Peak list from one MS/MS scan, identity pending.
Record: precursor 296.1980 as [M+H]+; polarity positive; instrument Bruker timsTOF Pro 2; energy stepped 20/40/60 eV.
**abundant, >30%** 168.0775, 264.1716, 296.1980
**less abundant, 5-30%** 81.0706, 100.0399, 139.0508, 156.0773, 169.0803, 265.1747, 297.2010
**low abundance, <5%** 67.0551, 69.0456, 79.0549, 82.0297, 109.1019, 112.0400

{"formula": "C15H25N3O3", "smiles": "COc1cc(OC)nc(NCCC2CCC(OC)CC2)n1"}
